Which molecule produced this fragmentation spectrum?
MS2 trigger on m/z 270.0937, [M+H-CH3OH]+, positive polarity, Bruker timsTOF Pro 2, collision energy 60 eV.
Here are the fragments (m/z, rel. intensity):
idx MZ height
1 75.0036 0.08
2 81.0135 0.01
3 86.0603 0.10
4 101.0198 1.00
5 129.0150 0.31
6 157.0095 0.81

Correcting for [M+H-CH3OH]+, the parent compound comes out at 270.0937 + 31.0189 = 301.1126 Da.
37 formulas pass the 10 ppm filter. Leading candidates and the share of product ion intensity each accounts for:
C14H17F2NO4 +0.2 ppm, 100%
C7H17F2N7O2S -2.0 ppm, 100%
C9H15N7O5 -2.8 ppm, 96%
C7H14F3N7O3 +5.4 ppm, 100%
C10H13F2N7O2 +9.2 ppm, 100%
Product-ion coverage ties C14H17F2NO4 with C7H14F3N7O3; formula assigned as C14H17F2NO4 (+0.2 ppm, RDBE 6).
Working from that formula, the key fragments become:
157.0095 C7H3F2O2+, loss of C6H11NO
129.0150 C6H3F2O+, loss of C7H11NO2
101.0198 C5H3F2+, loss of C8H11NO3
86.0603 C4H8NO+, loss of C9H6F2O2
Identified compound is 2,3-difluoro-4-[3-(2-methoxyethyl)morpholine-4-carbonyl]phenol; C14H17F2NO4; COCCC1COCCN1C(=O)c1ccc(O)c(F)c1F
